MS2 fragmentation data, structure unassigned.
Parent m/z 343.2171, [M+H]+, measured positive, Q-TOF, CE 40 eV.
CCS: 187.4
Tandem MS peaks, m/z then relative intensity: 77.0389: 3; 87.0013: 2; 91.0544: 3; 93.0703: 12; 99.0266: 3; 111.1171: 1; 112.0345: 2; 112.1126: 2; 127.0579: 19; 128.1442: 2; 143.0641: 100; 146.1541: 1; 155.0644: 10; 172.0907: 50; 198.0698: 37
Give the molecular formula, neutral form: C16H30N4O2S. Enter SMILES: CC(C)C(O)C(C)(C)CNC(=O)NCc1nnc(C(C)(C)C)s1. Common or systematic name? 1-[(5-tert-butyl-1,3,4-thiadiazol-2-yl)methyl]-3-(3-hydroxy-2,2,4-trimethylpentyl)urea.
